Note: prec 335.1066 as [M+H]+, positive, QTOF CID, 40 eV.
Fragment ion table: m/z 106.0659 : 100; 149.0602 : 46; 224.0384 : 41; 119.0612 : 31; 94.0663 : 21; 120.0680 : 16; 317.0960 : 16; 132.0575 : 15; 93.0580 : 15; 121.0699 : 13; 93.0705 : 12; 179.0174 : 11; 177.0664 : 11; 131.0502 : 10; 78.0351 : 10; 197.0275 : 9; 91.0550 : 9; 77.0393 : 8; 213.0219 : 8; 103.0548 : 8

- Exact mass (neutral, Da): 334.0987
- Composition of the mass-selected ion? C16H19N2O4S+
- Annotated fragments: 224.0384 C10H10NO3S+, 149.0602 C9H9O2+, 106.0659 C7H8N+
- State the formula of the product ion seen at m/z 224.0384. C10H10NO3S+
- For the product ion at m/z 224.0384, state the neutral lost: C6H9NO
- What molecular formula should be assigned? C16H18N2O4S
- Calc. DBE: 9
- Key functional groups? carboxylic acid, sulfonamide, benzene ring, pyridine
- Record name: 2-ethyl-5-{[2-(pyridin-2-yl)ethyl]sulfamoyl}benzoic acid
- What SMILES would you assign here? CCc1ccc(S(=O)(=O)NCCc2ccccn2)cc1C(=O)O
